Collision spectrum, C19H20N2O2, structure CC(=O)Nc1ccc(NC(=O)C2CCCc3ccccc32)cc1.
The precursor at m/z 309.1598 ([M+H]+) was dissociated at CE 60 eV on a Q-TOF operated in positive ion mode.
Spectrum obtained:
65.0389 (3), 91.0545 (100), 92.0498 (11), 103.0541 (4), 107.0606 (6), 108.0682 (4), 109.0766 (11), 115.0545 (12), 116.0623 (22), 128.0614 (4), 129.0702 (16), 131.0858 (57)
CCS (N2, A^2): 178.1
